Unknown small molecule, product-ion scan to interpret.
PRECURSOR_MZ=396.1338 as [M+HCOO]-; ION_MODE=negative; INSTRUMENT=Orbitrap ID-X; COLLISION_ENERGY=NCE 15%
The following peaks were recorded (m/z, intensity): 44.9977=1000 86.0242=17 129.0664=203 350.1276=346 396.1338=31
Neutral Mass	351.1350
Neutral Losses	CH2O2 (formic acid from the adduct) to 350.1276
Formula	C17H22ClN3O3
Rdbe	8
Groups	amide; urea; benzene ring; morpholine; aryl chloride
Smiles	N1(C(=O)NCC2(c3ccc(Cl)cc3)CCC2)CCOC(C(N)=O)C1
